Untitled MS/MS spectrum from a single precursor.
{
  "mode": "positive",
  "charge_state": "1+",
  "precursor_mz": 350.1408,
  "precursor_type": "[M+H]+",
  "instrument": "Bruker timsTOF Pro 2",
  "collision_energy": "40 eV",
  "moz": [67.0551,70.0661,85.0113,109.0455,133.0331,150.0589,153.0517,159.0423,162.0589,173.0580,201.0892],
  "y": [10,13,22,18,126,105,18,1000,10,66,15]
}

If [M+H]+ is correct, the neutral compound is 350.1408 - 1.0073 = 349.1335 Da.
With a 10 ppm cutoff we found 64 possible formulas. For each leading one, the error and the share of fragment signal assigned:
C13H23F4NO3S +0.1 ppm, 100%
C11H20FN7O3S +0.8 ppm, 100%
C16H22F3NO2S +3.4 ppm, 100%
C14H19N7O2S +4.1 ppm, 99%
C16H17F2N5O2 -4.3 ppm, 100%
Same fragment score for C16H22F3NO2S and C16H17F2N5O2; reported formula C16H22F3NO2S (error +3.4 ppm, RDBE 5).
Identify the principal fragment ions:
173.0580 C9H8F3+, loss of C7H15NO2S
150.0589 C5H12NO2S+, loss of C11H11F3
133.0331 C5H9O2S+, loss of C11H14F3N
Rough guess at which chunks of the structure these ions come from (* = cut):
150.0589 *NC1CCCS(=O)(=O)C1
133.0331 *C1CCCS(=O)(=O)C1
Structure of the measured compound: 3-({2-methyl-2-[4-(trifluoromethyl)phenyl]propyl}amino)-1lambda6-thiane-1,1-dione, C16H22F3NO2S, CC(C)(CNC1CCCS(=O)(=O)C1)c1ccc(C(F)(F)F)cc1.
